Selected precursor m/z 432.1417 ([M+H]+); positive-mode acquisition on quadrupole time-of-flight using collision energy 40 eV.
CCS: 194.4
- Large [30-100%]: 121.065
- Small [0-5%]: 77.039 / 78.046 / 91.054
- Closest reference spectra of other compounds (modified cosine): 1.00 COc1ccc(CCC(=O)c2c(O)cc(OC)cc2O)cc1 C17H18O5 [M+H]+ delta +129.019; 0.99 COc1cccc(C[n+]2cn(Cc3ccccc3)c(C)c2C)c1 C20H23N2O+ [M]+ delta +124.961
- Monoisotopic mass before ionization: 431.1337
- Possible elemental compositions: C21H25N3O3S2 (+1.6 ppm), C12H20F3N7O7 (-7.4 ppm), C13H24F2N5O7P (-8.6 ppm), C22H15F2N7O (+8.8 ppm); 198 CHNOPSFCl formulas within 10 ppm
- Which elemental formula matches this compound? C21H25N3O3S2
- Rings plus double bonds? 11
- Structural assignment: COc1ccc(COCC(O)CSc2nc(N)c3c4c(sc3n2)CCCC4)cc1
